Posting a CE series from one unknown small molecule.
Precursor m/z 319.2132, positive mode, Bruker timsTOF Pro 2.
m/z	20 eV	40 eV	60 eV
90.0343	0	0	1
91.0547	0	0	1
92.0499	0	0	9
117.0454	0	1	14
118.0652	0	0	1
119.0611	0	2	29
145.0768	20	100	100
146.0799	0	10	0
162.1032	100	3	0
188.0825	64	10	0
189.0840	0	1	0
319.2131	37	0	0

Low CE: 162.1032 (C9H12N3+) most intense. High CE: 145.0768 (C9H9N2+) most intense.
ADDUCT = [M+H]+
FRAGMENTS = 188.0825 C10H10N3O+, 162.1032 C9H12N3+, 145.0768 C9H9N2+, 119.0611 C7H7N2+, 117.0454 C7H5N2+
FORMULA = C17H26N4O2
SMILES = COC(CNC(=O)NCc1cn2c(C)cccc2n1)C(C)(C)C
